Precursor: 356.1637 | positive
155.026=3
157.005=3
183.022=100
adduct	[M+H]+
neutral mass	355.1550
formula	C18H26ClNO4
precursor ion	C18H27ClNO4+
groups	alcohol; tertiary amine; benzene ring; piperidine; aryl chloride
name	2-{1-[(7-chloro-2,3-dihydro-1,4-benzodioxin-6-yl)methyl]-4-(2-hydroxyethyl)piperidin-4-yl}ethan-1-ol
smiles	c1(Cl)cc2c(cc1CN1CCC(CCO)(CCO)CC1)OCCO2
instrument	Bruker timsTOF Pro 2
collision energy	40 eV
ccs	185.0
